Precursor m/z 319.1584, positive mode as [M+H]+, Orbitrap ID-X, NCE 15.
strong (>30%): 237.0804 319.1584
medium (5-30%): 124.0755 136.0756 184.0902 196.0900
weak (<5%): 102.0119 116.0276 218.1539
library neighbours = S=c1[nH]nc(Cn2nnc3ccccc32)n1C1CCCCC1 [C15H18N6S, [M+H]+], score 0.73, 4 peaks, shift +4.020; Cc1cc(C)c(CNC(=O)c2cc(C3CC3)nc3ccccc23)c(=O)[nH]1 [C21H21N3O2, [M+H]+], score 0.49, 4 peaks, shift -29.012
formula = C16H22N4OS
precursor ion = C16H23N4OS+
fragments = 237.0804 C10H13N4OS+; 196.0900 C9H14N3S+; 184.0902 C8H14N3S+; 136.0756 C8H10NO+; 124.0755 C7H10NO+; 116.0276 C3H6N3S+; 102.0119 C2H4N3S+
groups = methoxy, aniline nitrogen, benzene ring
smiles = COc1cccc(NCc2n[nH]c(=S)n2C2CCCCC2)c1
